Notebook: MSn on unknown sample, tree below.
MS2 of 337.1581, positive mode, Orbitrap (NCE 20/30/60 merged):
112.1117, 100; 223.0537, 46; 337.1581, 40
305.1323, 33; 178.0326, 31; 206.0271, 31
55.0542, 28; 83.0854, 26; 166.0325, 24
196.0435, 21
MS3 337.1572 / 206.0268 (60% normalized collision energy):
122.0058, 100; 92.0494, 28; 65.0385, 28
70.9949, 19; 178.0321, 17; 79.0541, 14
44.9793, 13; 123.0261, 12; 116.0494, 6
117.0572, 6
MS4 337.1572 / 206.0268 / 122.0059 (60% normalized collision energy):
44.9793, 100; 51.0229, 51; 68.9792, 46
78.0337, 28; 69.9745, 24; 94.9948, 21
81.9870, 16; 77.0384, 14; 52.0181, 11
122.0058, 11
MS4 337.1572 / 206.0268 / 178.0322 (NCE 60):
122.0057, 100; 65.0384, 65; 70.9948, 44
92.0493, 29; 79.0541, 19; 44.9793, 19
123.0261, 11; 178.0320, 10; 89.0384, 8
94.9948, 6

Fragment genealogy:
C17H25N2O3S+, minus C7H17NO gives C10H8NO2S+, minus C4H4O2 gives C6H4NS+
C17H25N2O3S+, minus C7H17NO gives C10H8NO2S+, minus CO gives C9H8NOS+
ADDUCT: [M+H]+
FORMULA: C17H24N2O3S
SMILES: COC(=O)c1c(NC(=O)CNC2CCCCC2)sc2c1CCC2
